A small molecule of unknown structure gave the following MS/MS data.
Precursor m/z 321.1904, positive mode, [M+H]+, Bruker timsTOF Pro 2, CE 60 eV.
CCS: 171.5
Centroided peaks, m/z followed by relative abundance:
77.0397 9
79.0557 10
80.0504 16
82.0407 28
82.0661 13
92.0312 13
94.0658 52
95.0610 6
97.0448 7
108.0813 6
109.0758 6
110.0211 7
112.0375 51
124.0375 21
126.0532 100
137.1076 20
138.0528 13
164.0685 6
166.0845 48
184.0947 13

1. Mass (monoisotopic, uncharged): 320.1824
2. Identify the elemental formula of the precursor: C14H24F3N4O+
3. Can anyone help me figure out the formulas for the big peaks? 166.0845 C7H11F3N+; 126.0532 C4H7F3N+; 112.0375 C3H5F3N+
4. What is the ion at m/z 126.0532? C4H7F3N+
5. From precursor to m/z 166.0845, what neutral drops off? C7H13N3O
6. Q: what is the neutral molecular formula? C14H23F3N4O
7. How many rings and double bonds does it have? 4
8. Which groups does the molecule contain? alcohol, tertiary amine, piperidine, trifluoromethyl
9. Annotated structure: C(c1cn(C(C)(C)C)nn1)N1CCCC(CO)C1C(F)(F)F
